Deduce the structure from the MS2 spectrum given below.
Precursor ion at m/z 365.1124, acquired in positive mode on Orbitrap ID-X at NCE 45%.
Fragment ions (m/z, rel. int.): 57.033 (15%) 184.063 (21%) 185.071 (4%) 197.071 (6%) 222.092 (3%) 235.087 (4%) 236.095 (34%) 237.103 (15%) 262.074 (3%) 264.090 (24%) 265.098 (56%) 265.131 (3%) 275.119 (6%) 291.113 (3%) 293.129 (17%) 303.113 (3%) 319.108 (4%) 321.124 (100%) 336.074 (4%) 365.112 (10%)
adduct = [M+H]+
formula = C20H16N2O5
smiles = CCC1(O)C(=O)OCc2c1cc1n(c2=O)Cc2cc3c(O)cccc3nc2-1
